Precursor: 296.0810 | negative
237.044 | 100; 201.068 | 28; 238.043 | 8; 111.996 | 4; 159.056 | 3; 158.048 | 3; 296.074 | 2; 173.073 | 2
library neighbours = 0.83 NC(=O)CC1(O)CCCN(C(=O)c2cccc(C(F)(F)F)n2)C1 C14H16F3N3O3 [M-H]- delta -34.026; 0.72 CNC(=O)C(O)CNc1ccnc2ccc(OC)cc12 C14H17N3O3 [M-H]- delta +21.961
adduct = [M-H]-
neutral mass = 297.0880
candidate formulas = C13H16ClN3O3 (+0.9 ppm), C11H18ClF2N3S (+1.6 ppm), C12H13F2N5S (+7.8 ppm); 36 CHNOPSFCl formulas within 10 ppm
formula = C13H16ClN3O3
precursor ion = C13H15ClN3O3-
name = 2-[1-(5-chloropyridine-3-carbonyl)-3-hydroxypiperidin-3-yl]acetamide
smiles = C1N(C(=O)c2cncc(Cl)c2)CCCC1(O)CC(N)=O
instrument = Bruker timsTOF Pro 2
collision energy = stepped 20/40 eV
ccs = 164.0
